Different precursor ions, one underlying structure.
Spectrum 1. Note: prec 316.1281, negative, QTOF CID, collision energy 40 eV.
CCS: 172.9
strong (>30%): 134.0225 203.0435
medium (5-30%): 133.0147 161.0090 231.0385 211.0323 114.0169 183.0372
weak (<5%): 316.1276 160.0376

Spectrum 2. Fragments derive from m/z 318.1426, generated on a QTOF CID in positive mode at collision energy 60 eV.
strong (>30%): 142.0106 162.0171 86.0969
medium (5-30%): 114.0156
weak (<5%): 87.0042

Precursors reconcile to 317.1354 from 316.1281 as [M-H]-, 317.1353 from 318.1426 as [M+H]+.
Which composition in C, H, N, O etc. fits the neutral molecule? C14H18F3N3O2. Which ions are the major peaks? from the [M+H]+ precursor, 162.0171 C6H3F3NO+, 86.0969 C5H12N+. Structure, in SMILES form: C(=O)(C(C)NC(=O)c1c[nH]c(C(F)(F)F)c1)N1CCCCC1.
